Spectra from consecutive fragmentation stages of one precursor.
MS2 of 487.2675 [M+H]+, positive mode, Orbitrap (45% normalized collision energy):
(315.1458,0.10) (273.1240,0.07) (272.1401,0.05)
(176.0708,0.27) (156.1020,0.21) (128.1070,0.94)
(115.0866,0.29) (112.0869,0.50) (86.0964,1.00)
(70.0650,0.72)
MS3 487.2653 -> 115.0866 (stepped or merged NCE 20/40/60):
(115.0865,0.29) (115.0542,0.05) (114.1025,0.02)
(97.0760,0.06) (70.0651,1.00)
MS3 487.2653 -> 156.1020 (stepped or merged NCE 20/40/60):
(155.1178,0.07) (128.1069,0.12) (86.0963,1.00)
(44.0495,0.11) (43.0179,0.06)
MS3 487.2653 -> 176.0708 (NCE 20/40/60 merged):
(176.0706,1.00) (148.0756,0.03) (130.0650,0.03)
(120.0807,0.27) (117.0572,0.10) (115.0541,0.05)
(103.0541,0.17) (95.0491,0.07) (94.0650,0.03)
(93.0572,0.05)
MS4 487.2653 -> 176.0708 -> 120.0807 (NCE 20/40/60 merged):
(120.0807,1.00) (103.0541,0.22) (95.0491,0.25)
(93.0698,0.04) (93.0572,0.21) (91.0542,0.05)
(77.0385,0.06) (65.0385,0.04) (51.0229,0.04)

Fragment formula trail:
C24H35N6O5+ -(C16H21N5O3)-> C8H14NO2+
C24H35N6O5+ -(C14H25N5O3)-> C10H10NO2+ -(C2O2)-> C8H10N+
{"formula": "C24H34N6O5", "smiles": "O=C(NC(CCCN=C(N)N)C(=O)Nc1ccc2c(C)cc(=O)oc2c1)C(CC(C)C)NC(C)=O", "name": "Ac-Leu-Arg-AMC"}
